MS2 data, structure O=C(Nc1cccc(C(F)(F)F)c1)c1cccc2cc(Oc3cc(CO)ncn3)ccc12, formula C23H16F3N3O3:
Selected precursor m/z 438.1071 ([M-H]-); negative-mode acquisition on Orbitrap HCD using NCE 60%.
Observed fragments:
Product m/z|I|Annotation
143.0502|999|C10H7O-
125.0355|242|C5H5N2O2-
95.0250|145|C4H3N2O-
330.0735|63|
186.0170|56|C8H3F3NO-
221.0716|41|C14H9N2O-
166.0109|26|C8H2F2NO-
160.0379|25|C7H5F3N-
41.9983|24|CNO-
